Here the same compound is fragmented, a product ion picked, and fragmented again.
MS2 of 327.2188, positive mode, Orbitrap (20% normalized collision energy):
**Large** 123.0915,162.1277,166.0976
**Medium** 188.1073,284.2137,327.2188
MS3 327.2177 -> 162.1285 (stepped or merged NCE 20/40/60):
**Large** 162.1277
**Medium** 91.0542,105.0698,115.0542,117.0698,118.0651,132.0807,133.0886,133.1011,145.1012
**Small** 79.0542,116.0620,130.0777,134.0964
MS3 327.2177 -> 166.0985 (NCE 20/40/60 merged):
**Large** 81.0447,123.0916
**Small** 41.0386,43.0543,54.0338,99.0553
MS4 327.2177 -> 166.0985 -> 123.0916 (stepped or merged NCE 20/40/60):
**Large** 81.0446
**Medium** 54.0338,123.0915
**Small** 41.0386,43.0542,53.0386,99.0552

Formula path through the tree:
C19H27N4O+ -(C8H11N3O)-> C11H16N+
C19H27N4O+ -(C11H15N)-> C8H12N3O+ -(CHNO)-> C7H11N2+
adduct	[M+H]+
formula	C19H26N4O
smiles	CCc1ccc2c(c1)CCN(C(=O)NCc1ccn(C(C)C)n1)C2
